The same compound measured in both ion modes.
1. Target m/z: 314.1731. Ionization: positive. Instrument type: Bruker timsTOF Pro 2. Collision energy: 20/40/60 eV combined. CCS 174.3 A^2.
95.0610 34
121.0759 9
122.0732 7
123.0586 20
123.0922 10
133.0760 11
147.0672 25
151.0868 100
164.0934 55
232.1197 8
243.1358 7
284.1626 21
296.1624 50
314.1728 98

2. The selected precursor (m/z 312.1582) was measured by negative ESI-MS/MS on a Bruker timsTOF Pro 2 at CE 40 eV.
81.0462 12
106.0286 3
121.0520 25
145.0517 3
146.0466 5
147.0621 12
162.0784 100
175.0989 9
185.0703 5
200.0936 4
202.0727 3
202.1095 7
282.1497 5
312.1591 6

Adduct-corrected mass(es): 313.1658 from 314.1731 as [M+H]+, 313.1655 from 312.1582 as [M-H]-.
Elemental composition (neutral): C15H19N7O. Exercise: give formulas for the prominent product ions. from the [M+H]+ precursor, 296.1624 C15H18N7+; 164.0934 C7H10N5+; 151.0868 C8H11N2O+; 147.0672 C7H7N4+; 95.0610 C5H7N2+. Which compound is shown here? 1,6-dimethyl-N-[(2S,3S)-2-(1-methyl-1H-pyrazol-5-yl)oxolan-3-yl]-1H-pyrazolo[3,4-d]pyrimidin-4-amine. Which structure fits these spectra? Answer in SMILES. Cc1nc(NC2CCOC2c2ccnn2C)c2cnn(C)c2n1.
